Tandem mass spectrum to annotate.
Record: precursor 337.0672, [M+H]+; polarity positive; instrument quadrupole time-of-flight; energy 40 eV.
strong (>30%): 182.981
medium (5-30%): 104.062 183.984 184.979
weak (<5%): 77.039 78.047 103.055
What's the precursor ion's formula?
C14H18BrN4O+
Mass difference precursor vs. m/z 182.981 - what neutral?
C6H10N4O
Formula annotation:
C14H17BrN4O
functional_groups:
amide, benzene ring, aryl bromide
Molecular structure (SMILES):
CC(=O)NCCc1cn(Cc2cccc(C)c2Br)nn1
